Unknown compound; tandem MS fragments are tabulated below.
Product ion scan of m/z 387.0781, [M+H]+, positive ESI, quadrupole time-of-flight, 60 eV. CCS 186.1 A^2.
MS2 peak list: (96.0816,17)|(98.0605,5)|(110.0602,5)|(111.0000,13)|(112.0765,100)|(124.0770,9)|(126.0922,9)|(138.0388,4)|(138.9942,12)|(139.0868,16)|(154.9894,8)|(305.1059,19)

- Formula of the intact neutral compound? C16H19ClN2O5S
- Assigned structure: CN1CCC2(CCN(S(=O)(=O)c3ccc(C(=O)O)c(Cl)c3)CC2)C1=O
- Record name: 2-chloro-4-({2-methyl-1-oxo-2,8-diazaspiro[4.5]decan-8-yl}sulfonyl)benzoic acid
